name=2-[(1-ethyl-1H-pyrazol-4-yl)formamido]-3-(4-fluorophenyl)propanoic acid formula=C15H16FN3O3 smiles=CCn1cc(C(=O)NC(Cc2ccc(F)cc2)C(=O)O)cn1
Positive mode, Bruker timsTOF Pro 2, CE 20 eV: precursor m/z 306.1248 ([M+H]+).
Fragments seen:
strong (>30%): 123.0560
medium (5-30%): 95.0246 138.0716
